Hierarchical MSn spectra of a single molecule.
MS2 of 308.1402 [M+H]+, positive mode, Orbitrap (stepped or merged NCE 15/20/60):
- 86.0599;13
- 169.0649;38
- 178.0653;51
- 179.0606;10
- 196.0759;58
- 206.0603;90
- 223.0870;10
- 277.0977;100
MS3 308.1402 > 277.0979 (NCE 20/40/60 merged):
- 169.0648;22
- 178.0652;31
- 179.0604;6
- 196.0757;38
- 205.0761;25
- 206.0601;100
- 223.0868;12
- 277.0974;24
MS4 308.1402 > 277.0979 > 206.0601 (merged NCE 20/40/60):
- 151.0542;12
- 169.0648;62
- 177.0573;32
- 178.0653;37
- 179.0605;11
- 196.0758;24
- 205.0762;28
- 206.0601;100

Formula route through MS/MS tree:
C18H18N3O2+ -(CH5N)-> C17H13N2O2+ -(C3H5NO)-> C14H8NO+
Question: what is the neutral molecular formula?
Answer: C18H17N3O2
Question: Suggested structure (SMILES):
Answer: CNC(=O)CCNC(=O)c1ccccc1-c1ccccc1C#N
